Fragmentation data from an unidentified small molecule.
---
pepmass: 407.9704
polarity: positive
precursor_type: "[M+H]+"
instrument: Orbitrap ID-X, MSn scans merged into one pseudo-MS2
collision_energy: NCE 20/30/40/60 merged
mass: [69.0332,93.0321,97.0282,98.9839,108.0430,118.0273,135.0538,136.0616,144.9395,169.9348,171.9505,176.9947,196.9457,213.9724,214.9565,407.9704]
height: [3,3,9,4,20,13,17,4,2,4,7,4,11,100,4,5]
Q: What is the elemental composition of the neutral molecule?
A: C10H11BrN5O6P
Q: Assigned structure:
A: Nc1ncnc2c1nc(Br)n2C1OC2COP(=O)(O)OC2C1O
Q: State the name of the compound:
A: 8-Br-cAMP
